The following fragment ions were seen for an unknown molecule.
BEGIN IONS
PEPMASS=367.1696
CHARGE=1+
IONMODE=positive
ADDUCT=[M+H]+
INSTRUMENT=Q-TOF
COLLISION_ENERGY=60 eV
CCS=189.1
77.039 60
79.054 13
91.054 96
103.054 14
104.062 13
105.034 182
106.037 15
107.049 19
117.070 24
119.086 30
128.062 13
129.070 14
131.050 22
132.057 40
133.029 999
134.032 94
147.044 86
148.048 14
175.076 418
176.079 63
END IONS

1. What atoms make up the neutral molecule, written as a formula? C18H26N2O4S
2. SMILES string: CC1(C)COc2c(C(=O)N3CCC(CNS(C)(=O)=O)CC3)cccc21
